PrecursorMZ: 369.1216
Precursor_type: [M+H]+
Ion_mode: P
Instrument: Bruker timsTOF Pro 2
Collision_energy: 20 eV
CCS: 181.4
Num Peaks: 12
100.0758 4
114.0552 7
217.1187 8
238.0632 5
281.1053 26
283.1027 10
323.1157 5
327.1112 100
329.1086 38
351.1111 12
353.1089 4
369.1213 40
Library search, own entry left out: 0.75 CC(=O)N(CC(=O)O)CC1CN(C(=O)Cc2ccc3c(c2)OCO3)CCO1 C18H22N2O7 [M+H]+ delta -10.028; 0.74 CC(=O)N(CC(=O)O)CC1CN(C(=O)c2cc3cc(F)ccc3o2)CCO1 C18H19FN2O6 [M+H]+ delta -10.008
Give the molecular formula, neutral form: C17H21ClN2O5
Structure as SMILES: CC(=O)N(CC(=O)O)CC1CN(C(=O)Cc2cccc(Cl)c2)CCO1
